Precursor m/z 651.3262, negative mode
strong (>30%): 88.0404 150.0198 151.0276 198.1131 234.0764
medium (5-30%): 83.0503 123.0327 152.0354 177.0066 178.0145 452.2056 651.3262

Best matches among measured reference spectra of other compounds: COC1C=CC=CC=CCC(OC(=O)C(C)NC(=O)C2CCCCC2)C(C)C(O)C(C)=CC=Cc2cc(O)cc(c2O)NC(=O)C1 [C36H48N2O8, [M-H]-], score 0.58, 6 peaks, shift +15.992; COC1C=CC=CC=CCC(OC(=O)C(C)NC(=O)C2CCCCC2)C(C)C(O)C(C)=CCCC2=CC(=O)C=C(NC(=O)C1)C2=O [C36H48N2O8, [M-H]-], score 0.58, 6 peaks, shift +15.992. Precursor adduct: [M-H]-. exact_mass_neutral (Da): 652.3360. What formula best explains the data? C36H48N2O9. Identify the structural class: Organic acids and derivatives / Carboxylic acids and derivatives. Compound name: Hydroxymycotrienin A. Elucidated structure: N(C(=O)C1CCCCC1)C(C)C(=O)OC1CC=CC=CC=CC(OC)CC(=O)NC2=CC(=O)C(O)=C(CCC=C(C)C(O)C1C)C2=O. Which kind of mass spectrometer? Orbitrap ID-X. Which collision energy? NCE 20/45/60 merged.
